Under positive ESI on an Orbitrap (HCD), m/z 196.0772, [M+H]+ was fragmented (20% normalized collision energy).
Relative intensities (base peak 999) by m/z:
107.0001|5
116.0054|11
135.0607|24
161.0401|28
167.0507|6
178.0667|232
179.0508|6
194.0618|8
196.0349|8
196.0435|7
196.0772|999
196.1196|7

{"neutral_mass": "195.0696", "formula": "C10H10FNO2", "fragments": "178.0667 C10H9FNO+", "neutral_losses": "H2O (water) to 178.0667", "smiles": "O=C(O)c1cc(F)cc2c1CNCC2"}
